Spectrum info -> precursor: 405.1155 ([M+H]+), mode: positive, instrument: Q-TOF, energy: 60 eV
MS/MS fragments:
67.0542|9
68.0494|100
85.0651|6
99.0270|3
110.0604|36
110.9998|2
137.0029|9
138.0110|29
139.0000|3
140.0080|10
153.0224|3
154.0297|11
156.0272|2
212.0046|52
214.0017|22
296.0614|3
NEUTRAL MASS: 404.1074
FORMULA: C19H21ClN4O2S
SMILES: Cc1noc(C)c1CSc1nnc(-c2ccc(Cl)cc2)n1CC1CCCO1
